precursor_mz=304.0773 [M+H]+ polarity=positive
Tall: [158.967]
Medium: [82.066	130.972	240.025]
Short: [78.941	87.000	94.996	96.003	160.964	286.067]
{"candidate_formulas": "C13H18ClNO3S (+1.4 ppm), C14H13F4NS (-1.5 ppm), C12H18NO4PS (+2.0 ppm), C8H18NO9P (-6.3 ppm), C13H15ClFNO4 (+8.8 ppm); 53 CHNOPSFCl formulas within 10 ppm", "formula": "C13H18ClNO3S", "smiles": "CCOC1CC(O)(CNC(=O)c2scc(C)c2Cl)C1", "instrument": "Bruker timsTOF Pro 2", "collision_energy": "20/40/60 eV combined", "ccs": "167.3"}
